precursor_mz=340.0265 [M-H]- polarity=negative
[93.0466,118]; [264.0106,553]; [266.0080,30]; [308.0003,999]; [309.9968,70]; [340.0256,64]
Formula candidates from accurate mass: C13H5ClFN9 (-0.8 ppm), C14H13Cl2N3O3 (+1.1 ppm), C11H13ClFNO8 (+7.0 ppm); 113 CHNOPSFCl formulas within 10 ppm. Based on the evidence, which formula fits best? C14H13Cl2N3O3. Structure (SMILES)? COC(=O)C(NC(=O)c1ccnn1C)c1ccc(Cl)cc1Cl. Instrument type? Bruker timsTOF Pro 2. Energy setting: 20/40/60 eV combined. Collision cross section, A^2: 177.6.
